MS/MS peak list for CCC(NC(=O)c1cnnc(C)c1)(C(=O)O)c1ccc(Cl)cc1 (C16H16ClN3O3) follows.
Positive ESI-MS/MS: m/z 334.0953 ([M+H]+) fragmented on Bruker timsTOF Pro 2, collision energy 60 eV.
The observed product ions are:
77.039[10]  78.034[15]  93.045[62]  94.053[27]  95.061[88]  108.069[14]  110.072[10]  115.054[15]  116.062[12]  121.040[64]  123.055[7]  123.092[8]  125.016[11]  138.011[13]  138.067[100]  143.073[8]
CCS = 182.9
